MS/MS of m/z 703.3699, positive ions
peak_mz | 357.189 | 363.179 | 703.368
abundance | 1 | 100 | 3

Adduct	[2M+Na]+
Formula	C19H24N4O2
Fragments	363.179 C19H24N4NaO2+
Instrument	Bruker timsTOF Pro 2
Collision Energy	20 eV
Ccs	279.4
